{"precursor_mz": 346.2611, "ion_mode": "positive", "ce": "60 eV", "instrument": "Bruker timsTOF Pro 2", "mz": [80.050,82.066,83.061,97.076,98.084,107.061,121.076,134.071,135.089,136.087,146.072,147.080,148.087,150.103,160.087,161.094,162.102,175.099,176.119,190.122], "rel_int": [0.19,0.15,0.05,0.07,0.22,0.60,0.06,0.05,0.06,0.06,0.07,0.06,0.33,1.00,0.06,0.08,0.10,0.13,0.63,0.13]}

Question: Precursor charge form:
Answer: [M+H]+
Question: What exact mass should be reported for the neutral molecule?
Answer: 345.2529
Question: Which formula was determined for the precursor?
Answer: C19H32N5O+
Question: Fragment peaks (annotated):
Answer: 176.119 C10H14N3+; 150.103 C8H12N3+; 107.061 C6H7N2+
Question: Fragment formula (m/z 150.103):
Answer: C8H12N3+
Question: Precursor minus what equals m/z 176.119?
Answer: C9H18N2O
Question: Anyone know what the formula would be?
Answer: C19H31N5O
Question: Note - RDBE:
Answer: 7
Question: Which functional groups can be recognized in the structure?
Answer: amide, tertiary amine, aniline nitrogen, piperidine, piperazine
Question: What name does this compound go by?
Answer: 1-(3,5-dimethylpiperidin-1-yl)-2-[4-(3,6-dimethylpyrazin-2-yl)piperazin-1-yl]ethan-1-one
Question: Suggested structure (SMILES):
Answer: Cc1cnc(C)c(N2CCN(CC(=O)N3CC(C)CC(C)C3)CC2)n1
